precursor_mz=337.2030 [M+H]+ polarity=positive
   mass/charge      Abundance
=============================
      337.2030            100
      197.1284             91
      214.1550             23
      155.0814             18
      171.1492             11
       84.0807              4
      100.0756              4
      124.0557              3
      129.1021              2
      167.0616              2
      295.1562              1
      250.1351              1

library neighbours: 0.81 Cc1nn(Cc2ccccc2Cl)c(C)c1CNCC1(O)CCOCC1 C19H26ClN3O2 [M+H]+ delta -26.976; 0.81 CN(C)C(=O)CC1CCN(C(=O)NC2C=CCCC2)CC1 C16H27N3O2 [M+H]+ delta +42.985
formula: C17H25FN4O2
diagnostic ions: 100.0756 = methylene-morpholinium
smiles: CC(NC(=O)N1CC(C)C(N2CCOCC2)C1)c1cncc(F)c1
instrument: Orbitrap ID-X
collision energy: 20% (normalized)
